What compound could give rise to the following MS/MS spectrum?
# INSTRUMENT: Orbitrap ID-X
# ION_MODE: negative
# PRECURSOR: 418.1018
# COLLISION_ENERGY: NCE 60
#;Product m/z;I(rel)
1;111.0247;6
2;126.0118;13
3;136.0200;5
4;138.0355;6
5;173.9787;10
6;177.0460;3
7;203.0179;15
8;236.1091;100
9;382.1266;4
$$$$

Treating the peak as [M+Cl]- leaves a neutral of 418.1018 - 34.9694 = 383.1324 Da.
54 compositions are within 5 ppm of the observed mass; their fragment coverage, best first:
C17H22FN3O4S +2.3 ppm, 95%
C10H22FN9O2S2 +0.5 ppm, 93%
C25H18FNO2 +0.6 ppm, 92%
C22H19F2NO3 -2.4 ppm, 92%
C17H22FN3O4S (+2.3 ppm, RDBE 8) gives the best fit to the product ions.
Reading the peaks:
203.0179 C8H8FO3S-, loss of C9H14ClN3O
111.0247 C6H4FO-, loss of C11H18ClN3O3S
Give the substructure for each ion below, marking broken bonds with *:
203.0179 *S(=O)(=O)c1ccc(OCC)c(F)c1
111.0247 *Oc1ccc(*)cc1F
Record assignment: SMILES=CCOc1ccc(S(=O)(=O)Nc2cnn(CC3CCOCC3)c2)cc1F; formula=C17H22FN3O4S
